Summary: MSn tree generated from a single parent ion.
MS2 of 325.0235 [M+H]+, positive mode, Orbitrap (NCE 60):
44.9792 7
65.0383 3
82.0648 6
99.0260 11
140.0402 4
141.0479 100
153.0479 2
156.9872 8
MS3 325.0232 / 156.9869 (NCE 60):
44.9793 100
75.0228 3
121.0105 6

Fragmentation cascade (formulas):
C14H14ClN2OS2+, minus C7H8N2OS gives C7H6ClS+
Formula	C14H13ClN2OS2
Smiles	O=C(CSc1ccc(Cl)cc1)Nc1nc2c(s1)CCC2
